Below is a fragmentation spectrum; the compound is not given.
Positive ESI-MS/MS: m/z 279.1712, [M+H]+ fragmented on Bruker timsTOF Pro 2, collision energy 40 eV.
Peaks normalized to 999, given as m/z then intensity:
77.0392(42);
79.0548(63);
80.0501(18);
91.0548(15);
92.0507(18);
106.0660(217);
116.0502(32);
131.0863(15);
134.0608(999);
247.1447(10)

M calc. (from [M+H]+): 279.1712 - 1.0073 = 278.1639 Da
Considering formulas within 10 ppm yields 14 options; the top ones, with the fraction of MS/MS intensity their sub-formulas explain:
C15H22N2O3 +3.2 ppm, 100%
C13H19FN6 -5.7 ppm, 99%
C9H23N6O2P +6.9 ppm, 7%
C8H19FN8O2 +8.7 ppm, 9%
C10H20F2N6O -9.9 ppm, 7%
With C15H22N2O3, the peak at m/z 247.1447 becomes C14H19N2O2+; with C13H19FN6 it stays unassigned.
Final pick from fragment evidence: C15H22N2O3, at +3.2 ppm, RDBE 6.
Assigned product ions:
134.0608 C8H8NO+, loss of C7H15NO2
116.0502 C8H6N+, loss of C7H17NO3
106.0660 C7H8N+, loss of C8H15NO3
79.0548 C6H7+, loss of C9H16N2O3
77.0392 C6H5+, loss of C9H18N2O3; phenyl
Solution: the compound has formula C15H22N2O3 and SMILES COCC1CC(OC)CN1Cc1cccc(C(N)=O)c1.
